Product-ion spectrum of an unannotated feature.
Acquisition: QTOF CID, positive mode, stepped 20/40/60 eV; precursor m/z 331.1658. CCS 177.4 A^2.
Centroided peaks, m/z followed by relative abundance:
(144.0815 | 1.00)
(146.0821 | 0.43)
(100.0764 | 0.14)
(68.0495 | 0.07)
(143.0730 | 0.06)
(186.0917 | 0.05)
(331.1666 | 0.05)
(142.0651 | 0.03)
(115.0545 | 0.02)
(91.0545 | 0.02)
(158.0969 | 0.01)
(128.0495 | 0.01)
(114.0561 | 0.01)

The [M+H]+ assignment implies a neutral mass of 331.1658 - 1.0073 = 330.1585 Da.
48 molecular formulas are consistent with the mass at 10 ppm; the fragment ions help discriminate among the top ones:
C18H22N2O4 +1.7 ppm, 100%
C12H23N6O3P +4.8 ppm, 98%
C9H27N6O3PS -5.4 ppm, 98%
C11H19FN8O3 +6.4 ppm, 98%
Top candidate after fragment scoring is C18H22N2O4 at +1.7 ppm with RDBE 9.
MS2 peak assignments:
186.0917 C12H12NO+, loss of C6H11NO3
146.0821 C6H12NO3+, loss of C12H11NO
144.0815 C10H10N+, loss of C8H13NO4
143.0730 C10H9N+, loss of C8H14NO4
100.0764 C5H10NO+, loss of C13H13NO3
68.0495 C4H6N+, loss of C14H17NO4
Which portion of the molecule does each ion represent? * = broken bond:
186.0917 *C(=O)CCc1c[nH]c2c(C)cccc12
146.0821 *N1CC(OC)CC1C(=O)O
144.0815 *Cc1c[nH]c2c(C)cccc12
143.0730 *Cc1c[nH]c2c(C)cccc12
Matched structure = 4-methoxy-1-[3-(7-methyl-1H-indol-3-yl)propanoyl]pyrrolidine-2-carboxylic acid, C18H22N2O4, COC1CC(C(=O)O)N(C(=O)CCc2c[nH]c3c(C)cccc23)C1
